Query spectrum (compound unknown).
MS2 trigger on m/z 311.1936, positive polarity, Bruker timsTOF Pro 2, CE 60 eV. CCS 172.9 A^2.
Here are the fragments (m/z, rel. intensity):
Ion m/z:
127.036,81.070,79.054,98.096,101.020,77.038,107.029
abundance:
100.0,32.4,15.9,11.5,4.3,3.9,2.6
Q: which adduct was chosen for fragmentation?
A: [M+H]+
Q: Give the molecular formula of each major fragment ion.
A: 127.036 C7H5F2+; 81.070 C6H9+; 79.054 C6H7+
Q: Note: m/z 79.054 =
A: C6H7+
Q: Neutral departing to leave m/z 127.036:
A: C10H20N2O
Q: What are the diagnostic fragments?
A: 77.038 = phenyl
Q: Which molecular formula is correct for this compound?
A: C17H24F2N2O
Q: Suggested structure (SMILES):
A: CC(=O)NC1CCC(NCC(C)c2ccc(F)c(F)c2)CC1
Q: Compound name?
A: N-(4-{[2-(3,4-difluorophenyl)propyl]amino}cyclohexyl)acetamide
